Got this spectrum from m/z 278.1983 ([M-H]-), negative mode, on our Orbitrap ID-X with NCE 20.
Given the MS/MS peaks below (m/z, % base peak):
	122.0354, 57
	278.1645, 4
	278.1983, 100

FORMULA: C14H25N5O
FRAGMENTS: 122.0354 C5H4N3O-
RDBE: 5
GROUPS: amide; tertiary amine; piperazine
SMILES: CC(C)CC1CN(C)CCN1C(=O)CCc1cn[nH]n1
